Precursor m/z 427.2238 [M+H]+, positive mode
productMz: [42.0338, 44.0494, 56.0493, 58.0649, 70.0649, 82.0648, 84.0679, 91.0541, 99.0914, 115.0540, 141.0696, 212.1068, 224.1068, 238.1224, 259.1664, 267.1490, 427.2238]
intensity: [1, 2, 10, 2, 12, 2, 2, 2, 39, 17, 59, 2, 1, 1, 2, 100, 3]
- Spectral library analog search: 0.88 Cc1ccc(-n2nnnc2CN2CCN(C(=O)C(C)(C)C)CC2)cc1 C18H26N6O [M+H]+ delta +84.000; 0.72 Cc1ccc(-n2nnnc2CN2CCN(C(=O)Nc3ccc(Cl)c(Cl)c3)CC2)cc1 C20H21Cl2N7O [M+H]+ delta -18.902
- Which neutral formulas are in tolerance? C25H26N6O (-0.7 ppm), C24H30N2O5 (+2.5 ppm), C17H33ClF2N6S (+5.0 ppm); 53 CHNOPSFCl formulas within 5 ppm
- Proposed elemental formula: C25H26N6O
- Write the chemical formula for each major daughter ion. 267.1490 C17H19N2O+, 141.0696 C11H9+, 99.0914 C5H11N2+, 70.0649 C4H8N+, 56.0493 C3H6N+
- Predicted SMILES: Cc1ccc(-n2nnnc2CN2CCN(C(=O)Cc3cccc4ccccc34)CC2)cc1
- Which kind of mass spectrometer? Orbitrap ID-X, MSn scans merged into one pseudo-MS2
- Which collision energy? NCE 15/20/40/60 merged
